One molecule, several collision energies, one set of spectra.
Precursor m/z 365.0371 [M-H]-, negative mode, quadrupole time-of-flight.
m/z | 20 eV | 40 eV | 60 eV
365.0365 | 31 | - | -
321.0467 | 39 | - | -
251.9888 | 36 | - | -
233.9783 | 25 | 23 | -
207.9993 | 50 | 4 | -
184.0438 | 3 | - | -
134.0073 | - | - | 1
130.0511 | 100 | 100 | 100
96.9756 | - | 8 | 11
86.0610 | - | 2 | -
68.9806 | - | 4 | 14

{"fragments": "321.0467 C15H14ClN2O2S-; 233.9783 C11H5ClNOS-; 207.9993 C10H7ClNS-; 130.0511 C5H8NO3-; 68.9806 C3HS-", "formula": "C16H15ClN2O4S", "smiles": "O=C(O)C1COCCN1C(=O)Cc1csc(-c2ccccc2Cl)n1"}
